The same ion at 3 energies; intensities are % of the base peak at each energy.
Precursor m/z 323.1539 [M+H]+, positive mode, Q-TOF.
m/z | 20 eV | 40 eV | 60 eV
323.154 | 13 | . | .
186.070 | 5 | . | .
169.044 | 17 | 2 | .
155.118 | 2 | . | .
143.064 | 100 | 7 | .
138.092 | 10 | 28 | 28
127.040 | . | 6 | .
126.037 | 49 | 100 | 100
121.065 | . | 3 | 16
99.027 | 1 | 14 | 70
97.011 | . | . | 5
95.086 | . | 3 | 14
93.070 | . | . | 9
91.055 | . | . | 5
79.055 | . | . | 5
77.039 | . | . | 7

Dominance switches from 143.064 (C6H11N2S+) to 126.037 (C6H8NS+) across the collision energy range.
Which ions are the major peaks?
169.044 C7H9N2OS+; 143.064 C6H11N2S+; 138.092 C8H12NO+; 126.037 C6H8NS+; 121.065 C8H9O+; 95.086 C7H11+
What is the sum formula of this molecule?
C15H22N4O2S
SMILES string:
CCc1cnc(CNC(=O)NC23CCCCC2NC(=O)C3)s1
